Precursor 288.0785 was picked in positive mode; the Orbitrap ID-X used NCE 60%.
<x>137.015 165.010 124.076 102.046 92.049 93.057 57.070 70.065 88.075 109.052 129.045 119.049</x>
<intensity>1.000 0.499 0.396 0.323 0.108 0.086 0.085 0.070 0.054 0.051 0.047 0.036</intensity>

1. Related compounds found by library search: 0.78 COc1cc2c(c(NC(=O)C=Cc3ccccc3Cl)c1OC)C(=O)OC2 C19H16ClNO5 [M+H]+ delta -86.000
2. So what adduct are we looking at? [M+H]+
3. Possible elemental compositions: C16H14ClNO2 (-0.3 ppm), C15H14NO3P (+0.3 ppm), C11H15Cl2N5 (+2.7 ppm); 19 CHNOPSFCl formulas within 5 ppm
4. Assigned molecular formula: C16H14ClNO2
5. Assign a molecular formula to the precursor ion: C16H15ClNO2+
6. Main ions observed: 165.010 C9H6ClO+; 137.015 C8H6Cl+; 124.076 C7H10NO+; 102.046 C8H6+; 92.049 C6H6N+
7. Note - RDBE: 10
8. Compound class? Phenylpropanoids and polyketides > Cinnamic acids and derivatives > Cinnamic acid amides
9. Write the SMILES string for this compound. COc1cccc(NC(=O)C=Cc2ccc(Cl)cc2)c1
10. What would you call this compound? 2-Propenamide, 3-(4-chlorophenyl)-N-(3-methoxyphenyl)-
